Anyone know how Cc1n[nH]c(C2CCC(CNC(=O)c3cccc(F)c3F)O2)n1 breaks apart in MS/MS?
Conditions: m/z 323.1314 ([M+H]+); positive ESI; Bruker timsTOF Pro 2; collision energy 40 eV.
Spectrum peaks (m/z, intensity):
166.0981  8, 148.0873  65 (C8H10N3+), 141.0151  100 (C7H3F2O+), 136.0875  9, 122.0716  12 (C6H8N3+), 113.0201  7 (C6H3F2+), 112.0510  6 (C4H6N3O+), 107.0606  4 (C6H7N2+)
